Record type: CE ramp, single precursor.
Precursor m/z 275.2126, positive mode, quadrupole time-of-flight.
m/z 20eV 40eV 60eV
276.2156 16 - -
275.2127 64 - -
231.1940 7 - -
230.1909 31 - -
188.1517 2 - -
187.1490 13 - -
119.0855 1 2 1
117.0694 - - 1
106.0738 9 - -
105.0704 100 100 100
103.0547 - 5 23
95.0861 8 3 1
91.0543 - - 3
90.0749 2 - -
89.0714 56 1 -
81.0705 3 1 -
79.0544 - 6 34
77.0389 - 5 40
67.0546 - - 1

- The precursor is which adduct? [M+H]+
- Formula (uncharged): C17H26N2O
- Enter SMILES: Cc1cccc(C2(CNC(C)C(N)=O)CCCCC2)c1
